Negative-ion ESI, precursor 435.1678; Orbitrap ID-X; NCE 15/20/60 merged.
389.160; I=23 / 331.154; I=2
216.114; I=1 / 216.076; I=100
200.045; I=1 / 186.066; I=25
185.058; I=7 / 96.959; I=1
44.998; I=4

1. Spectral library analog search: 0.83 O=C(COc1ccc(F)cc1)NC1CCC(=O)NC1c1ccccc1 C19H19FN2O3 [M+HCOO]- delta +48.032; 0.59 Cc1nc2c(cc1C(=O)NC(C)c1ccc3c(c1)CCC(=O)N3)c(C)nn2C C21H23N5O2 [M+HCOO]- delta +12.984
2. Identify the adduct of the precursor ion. [M+HCOO]-
3. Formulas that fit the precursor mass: C22H22N4O3 (+1.0 ppm), C14H23F5N4O3 (+1.4 ppm), C20H27N2O4P (-3.2 ppm), C17H23ClN8O (+3.2 ppm), C17H31ClN4S2 (+4.4 ppm); 55 CHNOPSFCl formulas within 5 ppm
4. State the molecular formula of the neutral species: C22H22N4O3
5. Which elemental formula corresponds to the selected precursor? C23H23N4O5-
6. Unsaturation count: 14
7. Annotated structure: COCc1cc(=O)n(CC(=O)Nc2ccc3c(c2)CCC3)c(-c2ccncc2)n1
